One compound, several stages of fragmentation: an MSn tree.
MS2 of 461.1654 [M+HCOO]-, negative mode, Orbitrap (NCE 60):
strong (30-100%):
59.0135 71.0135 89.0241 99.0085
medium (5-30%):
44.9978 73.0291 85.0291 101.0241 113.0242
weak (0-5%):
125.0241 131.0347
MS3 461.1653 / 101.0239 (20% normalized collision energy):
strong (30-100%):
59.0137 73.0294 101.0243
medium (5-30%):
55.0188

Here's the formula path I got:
C20H29O12-, minus C16H24O9 gives C4H5O3-
{"formula": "C19H28O10", "class": "Carbohydrates and carbohydrate conjugates", "np_class": "Shikimates and Phenylpropanoids > Phenylethanoids (C6-C2)", "name": "Icariside D1", "smiles": "OCC1(O)COC(OCC2OC(OCCc3ccccc3)C(O)C(O)C2O)C1O", "reported_from": "Atractylodes lancea, Atractylodes japonica, Helichrysum arenarium"}
